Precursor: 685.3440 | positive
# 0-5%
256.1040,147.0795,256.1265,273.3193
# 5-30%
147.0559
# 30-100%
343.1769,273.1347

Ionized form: [2M+H]+
Neutral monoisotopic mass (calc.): 342.1692
Identify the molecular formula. C18H22N4O3
State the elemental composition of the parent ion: C36H45N8O6+
Which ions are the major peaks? 343.1769 C18H23N4O3+; 273.1347 C14H17N4O2+; 147.0559 C8H7N2O+
Predicted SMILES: c1cnccc1-c1cc(C(=O)NC2CCN(C(=O)C(C)C)CC2)no1
MS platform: Bruker timsTOF Pro 2
Collision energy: stepped 20/40/60 eV
Collision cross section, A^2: 273.6
